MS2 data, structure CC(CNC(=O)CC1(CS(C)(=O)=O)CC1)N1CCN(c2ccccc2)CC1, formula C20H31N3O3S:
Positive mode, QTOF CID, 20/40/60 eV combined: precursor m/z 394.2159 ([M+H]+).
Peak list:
67.0547 [98] C5H7+, 81.0008 [60] CH5O2S+, 83.0494 [38] C5H7O+, 84.0446 [22] C4H6NO+, 95.0495 [51] C6H7O+, 120.0812 [26] C8H10N+, 124.1125 [31] C8H14N+, 138.0920 [36] C8H12NO+, 147.0482 [185] C6H11O2S+, 152.1077 [108] C9H14NO+, 153.1153 [73] C9H15NO+, 163.1240 [31] C10H15N2+, 175.0434 [67] C7H11O3S+, 203.1544 [22] C13H19N2+, 232.1011 [603] C10H18NO3S+, 234.0987 [39], 394.2168 [1000] C20H32N3O3S+
CCS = 193.4
